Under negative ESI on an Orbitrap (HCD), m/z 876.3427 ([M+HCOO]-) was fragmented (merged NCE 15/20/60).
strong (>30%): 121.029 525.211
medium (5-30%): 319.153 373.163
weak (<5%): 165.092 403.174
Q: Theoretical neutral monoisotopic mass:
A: 831.3466
Q: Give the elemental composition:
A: C45H53NO14
Q: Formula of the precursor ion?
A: C46H54NO16-
Q: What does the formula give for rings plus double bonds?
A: 20
Q: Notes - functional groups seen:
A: ester; amide; ketone; alcohol; benzene ring
Q: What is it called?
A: Cephalomannine
Q: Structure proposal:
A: CC=C(C)C(=O)NC(c1ccccc1)C(O)C(=O)OC1CC2(O)C(OC(=O)c3ccccc3)C3C4(OC(C)=O)COC4CC(O)C3(C)C(=O)C(OC(C)=O)C(=C1C)C2(C)C
Q: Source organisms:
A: Taxus cuspidata, Taxus baccata, Taxus wallichiana and 4 more
